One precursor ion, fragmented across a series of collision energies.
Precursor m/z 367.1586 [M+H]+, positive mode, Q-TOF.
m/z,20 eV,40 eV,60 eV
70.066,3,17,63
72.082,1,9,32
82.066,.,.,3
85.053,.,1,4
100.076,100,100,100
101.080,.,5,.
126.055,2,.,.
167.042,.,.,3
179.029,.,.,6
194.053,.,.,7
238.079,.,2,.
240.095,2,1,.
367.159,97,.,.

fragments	100.076 C5H10NO+; 72.082 C4H10N+; 70.066 C4H8N+
formula	C17H20F2N4O3
smiles	N1(C)CCOC(c2nc(-c3cc(F)c(N4CCOCC4)c(F)c3)no2)C1
name	2-{3-[3,5-difluoro-4-(morpholin-4-yl)phenyl]-1,2,4-oxadiazol-5-yl}-4-methylmorpholine
